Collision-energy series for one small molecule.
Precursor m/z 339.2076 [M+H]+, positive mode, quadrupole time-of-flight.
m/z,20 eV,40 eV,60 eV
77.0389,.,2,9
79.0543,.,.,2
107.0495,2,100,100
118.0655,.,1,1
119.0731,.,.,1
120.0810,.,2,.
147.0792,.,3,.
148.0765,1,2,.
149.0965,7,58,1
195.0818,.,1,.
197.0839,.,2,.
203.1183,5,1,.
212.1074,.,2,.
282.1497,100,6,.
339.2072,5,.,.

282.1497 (C18H20NO2+) is most intense at low collision energy but is overtaken by 107.0495 (C7H7O+) at high collision energy.
1. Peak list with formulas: 282.1497 C18H20NO2+, 149.0965 C10H13O+, 107.0495 C7H7O+
2. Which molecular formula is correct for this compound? C21H26N2O2
3. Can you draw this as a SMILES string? C(CC)Oc1ccc(CNc2cc(C(=O)NC3CC3)ccc2C)cc1
4. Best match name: N-cyclopropyl-4-methyl-3-{[(4-propoxyphenyl)methyl]amino}benzamide
